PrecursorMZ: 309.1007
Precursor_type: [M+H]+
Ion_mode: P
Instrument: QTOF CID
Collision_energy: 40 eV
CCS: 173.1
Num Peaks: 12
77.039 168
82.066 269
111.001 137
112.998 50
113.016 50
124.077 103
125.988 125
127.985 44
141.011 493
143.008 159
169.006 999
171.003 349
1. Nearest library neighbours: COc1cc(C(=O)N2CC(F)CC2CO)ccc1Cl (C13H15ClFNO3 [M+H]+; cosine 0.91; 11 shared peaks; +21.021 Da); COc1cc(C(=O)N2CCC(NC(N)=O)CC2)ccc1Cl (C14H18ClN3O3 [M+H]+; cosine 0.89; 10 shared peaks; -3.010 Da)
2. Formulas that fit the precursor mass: C15H17ClN2O3 (+2.1 ppm), C13H19ClF2N2S (+2.8 ppm), C13H13F5N2O (-4.5 ppm), C11H15F3N4OS (+5.1 ppm); 55 CHNOPSFCl formulas within 10 ppm
3. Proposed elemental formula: C15H17ClN2O3
4. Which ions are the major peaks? 169.006 C8H6ClO2+, 141.011 C7H6ClO+, 82.066 C5H8N+
5. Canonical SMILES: COc1cc(C(=O)NCCc2c(C)noc2C)ccc1Cl
6. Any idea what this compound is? 4-chloro-N-[2-(3,5-dimethyl-1,2-oxazol-4-yl)ethyl]-3-methoxybenzamide
